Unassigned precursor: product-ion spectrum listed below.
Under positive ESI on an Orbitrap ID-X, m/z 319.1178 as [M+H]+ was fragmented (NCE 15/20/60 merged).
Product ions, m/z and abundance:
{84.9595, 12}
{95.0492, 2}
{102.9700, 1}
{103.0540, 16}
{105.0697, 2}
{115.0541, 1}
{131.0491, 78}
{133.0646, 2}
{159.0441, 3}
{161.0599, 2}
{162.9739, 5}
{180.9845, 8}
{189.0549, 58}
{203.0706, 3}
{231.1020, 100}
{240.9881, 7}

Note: [M+H]+ assumed; M = 319.1178 - 1.0073 = 318.1105 Da.
My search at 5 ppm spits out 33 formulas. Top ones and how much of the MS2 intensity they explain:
C8H20FN4O6P +0.2 ppm, 83%
C17H18O6 +0.6 ppm, 89%
C10H18N6O4S -1.6 ppm, 69%
C11H19N4O5P +3.8 ppm, 69%
C9H21F2N4O2PS +4.5 ppm, 59%
C17H18O6 (+0.6 ppm, RDBE 9) gives the best fit to the product ions.
How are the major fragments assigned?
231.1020 C14H15O3+, loss of C3H4O3
203.0706 C12H11O3+, loss of C5H8O3
189.0549 C11H9O3+, loss of C6H10O3
131.0491 C9H7O+, loss of C8H12O5
103.0540 C8H7+, loss of C9H12O6
Substructures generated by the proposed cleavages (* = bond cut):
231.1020 *c1ccc2ccc(=O)oc2c1C(*)C(=O)C(C)C
189.0549 *C(*)c1c(OC)ccc2ccc(=O)oc12
Biosynthetic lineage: Shikimates and Phenylpropanoids / Coumarins / Simple coumarins
Where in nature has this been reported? Murraya paniculata, Murraya exotica
Matched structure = Hainanmurpanin, C17H18O6, c1cc(=O)oc2c(C(OC(C)=O)C(=O)C(C)C)c(OC)ccc12
This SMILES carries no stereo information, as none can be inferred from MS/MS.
